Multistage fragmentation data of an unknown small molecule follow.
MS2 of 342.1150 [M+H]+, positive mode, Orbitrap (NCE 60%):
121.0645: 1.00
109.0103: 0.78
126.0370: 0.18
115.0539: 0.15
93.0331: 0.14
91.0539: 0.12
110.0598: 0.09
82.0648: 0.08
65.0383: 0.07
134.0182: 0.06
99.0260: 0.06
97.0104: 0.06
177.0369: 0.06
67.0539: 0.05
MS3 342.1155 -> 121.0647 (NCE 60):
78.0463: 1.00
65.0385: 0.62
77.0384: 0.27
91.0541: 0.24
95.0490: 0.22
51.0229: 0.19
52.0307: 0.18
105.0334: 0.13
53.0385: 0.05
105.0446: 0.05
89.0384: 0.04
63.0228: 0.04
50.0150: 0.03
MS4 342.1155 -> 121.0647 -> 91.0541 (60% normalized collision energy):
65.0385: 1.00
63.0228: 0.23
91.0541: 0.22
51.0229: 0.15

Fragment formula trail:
C19H20NO3S+ -(C11H11NO2S)-> C8H9O+ -(CH2O)-> C7H7+
formula	C19H19NO3S
smiles	COc1cccc(CC(=O)NCC(c2ccco2)c2cccs2)c1
name	N-[2-(furan-2-yl)-2-(thiophen-2-yl)ethyl]-2-(3-methoxyphenyl)acetamide
